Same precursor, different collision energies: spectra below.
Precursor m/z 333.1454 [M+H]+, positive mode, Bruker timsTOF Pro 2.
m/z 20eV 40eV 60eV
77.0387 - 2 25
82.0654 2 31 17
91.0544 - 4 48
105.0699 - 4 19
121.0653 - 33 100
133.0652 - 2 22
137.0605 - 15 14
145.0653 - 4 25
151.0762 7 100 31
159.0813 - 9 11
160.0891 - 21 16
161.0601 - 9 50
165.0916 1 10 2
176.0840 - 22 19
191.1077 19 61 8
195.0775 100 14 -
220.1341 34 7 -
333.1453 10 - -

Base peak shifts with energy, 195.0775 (C9H11N2O3+) first, then 121.0653 (C8H9O+) at the top of the ramp.
formula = C17H20N2O5
name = 2-{[2-(2,4-dimethoxyphenyl)pyrrolidin-1-yl]methyl}-1,3-oxazole-4-carboxylic acid
smiles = COc1ccc(C2CCCN2Cc2nc(C(=O)O)co2)c(OC)c1
